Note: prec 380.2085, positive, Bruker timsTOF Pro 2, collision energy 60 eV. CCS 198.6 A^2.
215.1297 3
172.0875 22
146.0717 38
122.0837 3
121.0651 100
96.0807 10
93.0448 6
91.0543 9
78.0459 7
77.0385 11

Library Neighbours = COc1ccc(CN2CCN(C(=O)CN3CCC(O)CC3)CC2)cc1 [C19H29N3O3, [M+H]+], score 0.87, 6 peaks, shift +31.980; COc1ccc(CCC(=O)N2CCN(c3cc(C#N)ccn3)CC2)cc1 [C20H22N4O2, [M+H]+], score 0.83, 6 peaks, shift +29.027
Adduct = [M+H]+
Formula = C21H25N5O2
Diagnostic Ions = 121.0651 = methoxybenzyl, 91.0543 = benzyl/tropylium, 77.0385 = phenyl
Smiles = COc1ccc(CNC(=O)CN2CCCC(c3nnc4ccccn34)C2)cc1
Name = N-[(4-methoxyphenyl)methyl]-2-(3-{[1,2,4]triazolo[4,3-a]pyridin-3-yl}piperidin-1-yl)acetamide
